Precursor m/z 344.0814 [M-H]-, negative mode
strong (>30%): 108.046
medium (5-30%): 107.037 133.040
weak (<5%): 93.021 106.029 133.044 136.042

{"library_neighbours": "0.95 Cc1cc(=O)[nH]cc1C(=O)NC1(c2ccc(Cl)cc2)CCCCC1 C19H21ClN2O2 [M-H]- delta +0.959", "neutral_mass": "345.0880", "candidate_formulas": "C13H17FN3O5P (-0.9 ppm), C17H16ClN3O3 (+1.9 ppm), C13H20ClF3NO2P (+4.2 ppm), C10H21ClN3O6P (+8.8 ppm); 86 CHNOPSFCl formulas within 10 ppm", "formula": "C17H16ClN3O3", "fragments": "133.040 C7H5N2O-; 108.046 C6H6NO-", "smiles": "C(=O)(NC1CCN(c2ccccc2Cl)C1=O)c1c[nH]c(=O)cc1C", "name": "N-[1-(2-chlorophenyl)-2-oxopyrrolidin-3-yl]-4-methyl-6-oxo-1,6-dihydropyridine-3-carboxamide", "instrument": "Bruker timsTOF Pro 2", "collision_energy": "60 eV", "ccs": "188.5"}
